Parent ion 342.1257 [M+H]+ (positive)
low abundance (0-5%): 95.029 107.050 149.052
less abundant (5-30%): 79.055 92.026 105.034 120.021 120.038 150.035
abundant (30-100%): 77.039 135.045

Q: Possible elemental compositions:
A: C12H22Cl2FN5O (-0.4 ppm), C18H16FN3O3 (+2.5 ppm), C18H19ClF3N (+7.7 ppm), C13H19N5O4S (+7.8 ppm); 64 CHNOPSFCl formulas within 10 ppm
Q: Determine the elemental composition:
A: C18H16FN3O3
Q: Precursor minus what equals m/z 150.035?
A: C10H12N2O2
Q: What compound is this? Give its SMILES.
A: C(=O)(NC(c1noc(C)n1)c1ccccc1F)c1ccccc1OC
Q: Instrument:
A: Bruker timsTOF Pro 2
Q: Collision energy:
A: 60 eV
Q: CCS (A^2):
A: 173.4
